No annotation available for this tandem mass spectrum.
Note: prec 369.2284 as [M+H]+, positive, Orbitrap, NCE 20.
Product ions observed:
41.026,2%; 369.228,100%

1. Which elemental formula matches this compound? C21H28N4O2
2. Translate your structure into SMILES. CCN(CC)c1ncc2c(n1)CCC(C(=O)NCc1cccc(OC)c1)C2
3. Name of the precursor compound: 2-(DIETHYLAMINO)-N-[(3-METHOXYPHENYL)METHYL]-5,6,7,8-TETRAHYDROQUINAZOLINE-6-CARBOXAMIDE
